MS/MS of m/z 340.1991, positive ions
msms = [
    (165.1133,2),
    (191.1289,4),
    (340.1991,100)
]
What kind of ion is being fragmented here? [M+H]+. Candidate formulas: C16H21N9 (-0.5 ppm), C14H30ClN3O4 (-1.9 ppm), C15H31ClFN3S (+2.1 ppm), C13H22FN9O (-3.9 ppm); 13 CHNOPSFCl formulas within 5 ppm. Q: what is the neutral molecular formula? C16H21N9. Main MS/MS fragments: 191.1289 C10H15N4+. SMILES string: Cc1nnc2ccc(N3CCN(c4cc(N(C)C)ncn4)CC3)nn12. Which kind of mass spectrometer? Orbitrap ID-X. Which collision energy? NCE 20.
